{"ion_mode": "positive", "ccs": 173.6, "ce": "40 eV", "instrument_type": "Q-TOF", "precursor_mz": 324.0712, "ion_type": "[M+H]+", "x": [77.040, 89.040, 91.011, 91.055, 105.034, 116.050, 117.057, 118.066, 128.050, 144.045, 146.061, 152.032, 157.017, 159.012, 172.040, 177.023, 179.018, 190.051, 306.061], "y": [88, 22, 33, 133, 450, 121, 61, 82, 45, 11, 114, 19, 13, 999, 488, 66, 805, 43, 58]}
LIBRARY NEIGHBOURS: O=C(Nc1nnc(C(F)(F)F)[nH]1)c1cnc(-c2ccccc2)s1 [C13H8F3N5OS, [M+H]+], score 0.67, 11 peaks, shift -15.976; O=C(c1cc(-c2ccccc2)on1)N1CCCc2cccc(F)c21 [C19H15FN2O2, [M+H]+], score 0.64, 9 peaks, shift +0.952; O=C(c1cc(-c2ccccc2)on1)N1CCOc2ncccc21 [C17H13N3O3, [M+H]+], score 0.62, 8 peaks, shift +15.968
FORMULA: C13H8F3N5O2
PRECURSOR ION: C13H9F3N5O2+
FRAGMENTS: 306.061 C13H7F3N5O+, 179.018 C4H2F3N4O+, 172.040 C10H6NO2+
GROUPS: amide, benzene ring, trifluoromethyl
NAME: 5-phenyl-N-[5-(trifluoromethyl)-4H-1,2,4-triazol-3-yl]-1,2-oxazole-3-carboxamide
SMILES: FC(F)(F)c1nnc(NC(=O)c2cc(-c3ccccc3)on2)[nH]1
